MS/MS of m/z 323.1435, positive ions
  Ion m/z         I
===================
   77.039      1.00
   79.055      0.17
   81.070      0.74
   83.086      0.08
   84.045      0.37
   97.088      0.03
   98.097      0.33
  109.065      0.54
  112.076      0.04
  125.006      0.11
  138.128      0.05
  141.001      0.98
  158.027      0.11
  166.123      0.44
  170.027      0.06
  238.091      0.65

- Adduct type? [M+H]+
- Identify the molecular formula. C16H22N2O3S
- Elemental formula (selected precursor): C16H23N2O3S+
- What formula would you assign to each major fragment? 238.091 C12H16NO2S+, 166.123 C10H16NO+, 141.001 C6H5O2S+, 109.065 C7H9O+, 98.097 C6H12N+, 84.045 C4H6NO+, 81.070 C6H9+, 77.039 C6H5+
- Any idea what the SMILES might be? C=CCNC(=O)C1(NS(=O)(=O)c2ccccc2)CCCCC1
- Instrument: Bruker timsTOF Pro 2
- CE: 40 eV
- Collision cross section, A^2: 171.4
